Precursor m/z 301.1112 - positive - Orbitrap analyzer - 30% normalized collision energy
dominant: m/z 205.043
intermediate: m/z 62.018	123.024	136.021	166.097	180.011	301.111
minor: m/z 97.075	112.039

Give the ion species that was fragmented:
[M+H]+
Which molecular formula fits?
C15H16N4OS
Structure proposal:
CCOc1ccc(-c2ccc3nnc(SCC)n3n2)cc1
